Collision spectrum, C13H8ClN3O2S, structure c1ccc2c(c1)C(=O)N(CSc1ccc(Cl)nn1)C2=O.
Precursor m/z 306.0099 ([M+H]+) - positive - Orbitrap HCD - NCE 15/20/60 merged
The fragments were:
strong (>30%): 160.0392
medium (5-30%): 133.0282 306.0100 105.0332
weak (<5%): 130.0285 95.0488
